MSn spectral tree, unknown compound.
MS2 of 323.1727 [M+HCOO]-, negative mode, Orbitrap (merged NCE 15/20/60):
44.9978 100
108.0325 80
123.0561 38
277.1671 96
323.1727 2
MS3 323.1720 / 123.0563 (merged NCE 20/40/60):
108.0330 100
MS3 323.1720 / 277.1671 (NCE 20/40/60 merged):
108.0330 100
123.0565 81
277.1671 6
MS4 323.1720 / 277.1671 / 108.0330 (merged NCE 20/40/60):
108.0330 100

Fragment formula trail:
C15H23N4O4-, minus C9H16N2O3 gives C6H7N2O-
C15H23N4O4-, minus CH2O2 gives C14H21N4O2-, minus C9H17N2O gives C5H4N2O-
Formula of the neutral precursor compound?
C14H22N4O2
Structure, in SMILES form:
COc1ccc(NC(=O)NCC2CCN(C)CC2)cn1
